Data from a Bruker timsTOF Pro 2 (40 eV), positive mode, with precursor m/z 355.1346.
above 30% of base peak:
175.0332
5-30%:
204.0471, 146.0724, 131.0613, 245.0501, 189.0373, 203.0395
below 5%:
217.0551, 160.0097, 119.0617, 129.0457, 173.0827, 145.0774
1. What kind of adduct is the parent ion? [M+H]+
2. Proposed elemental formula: C17H18N6OS
3. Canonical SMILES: n1c(C2CCCC2)noc1CSc1nnc2n(C)c3ccccc3n12
